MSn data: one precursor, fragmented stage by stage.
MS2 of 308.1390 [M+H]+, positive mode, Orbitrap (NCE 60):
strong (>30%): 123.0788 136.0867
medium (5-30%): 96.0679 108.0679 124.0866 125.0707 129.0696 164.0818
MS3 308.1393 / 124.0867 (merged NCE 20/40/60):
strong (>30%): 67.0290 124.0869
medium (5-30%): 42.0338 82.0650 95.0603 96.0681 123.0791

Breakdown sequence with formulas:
C18H18N3O2+, minus C12H8O2 gives C6H10N3+
{"formula": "C18H17N3O2", "smiles": "Cc1cc(C)nc(NC(=O)COc2ccc3ccccc3c2)n1"}
